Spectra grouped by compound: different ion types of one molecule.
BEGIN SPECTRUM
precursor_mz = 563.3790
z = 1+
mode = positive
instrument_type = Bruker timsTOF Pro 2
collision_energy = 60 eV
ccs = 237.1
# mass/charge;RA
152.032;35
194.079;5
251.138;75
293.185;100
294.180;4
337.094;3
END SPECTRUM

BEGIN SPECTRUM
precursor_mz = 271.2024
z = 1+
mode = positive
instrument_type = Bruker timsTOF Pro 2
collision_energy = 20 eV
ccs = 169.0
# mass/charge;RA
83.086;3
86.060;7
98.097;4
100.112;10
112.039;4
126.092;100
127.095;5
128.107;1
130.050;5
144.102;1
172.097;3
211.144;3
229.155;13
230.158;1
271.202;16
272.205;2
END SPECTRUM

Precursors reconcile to 270.1949 from 563.3790 as [2M+Na]+, 270.1951 from 271.2024 as [M+H]+.
1. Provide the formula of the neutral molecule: C14H26N2O3
2. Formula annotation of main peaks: from the [M+H]+ precursor, 229.155 C11H21N2O3+, 130.050 C5H8NO3+, 126.092 C7H12NO+, 100.112 C6H14N+, 86.060 C4H8NO+
3. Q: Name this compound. propan-2-yl 4-[(azepane-1-carbonyl)amino]butanoate
4. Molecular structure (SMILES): CC(C)OC(=O)CCCNC(=O)N1CCCCCC1
